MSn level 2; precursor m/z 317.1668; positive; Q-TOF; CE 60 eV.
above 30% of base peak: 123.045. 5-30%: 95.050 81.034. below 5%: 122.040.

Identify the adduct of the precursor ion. [M+H]+
Fragment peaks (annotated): 123.045 C7H7O2+; 95.050 C6H7O+; 81.034 C5H5O+
Lost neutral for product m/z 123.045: C11H15FN2
What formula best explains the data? C18H21FN2O2
How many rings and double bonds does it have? 9
Structural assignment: Cc1cc(C(=O)N2CCC(Nc3ccccc3F)CC2)c(C)o1
Record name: 1-(2,5-dimethylfuran-3-carbonyl)-N-(2-fluorophenyl)piperidin-4-amine
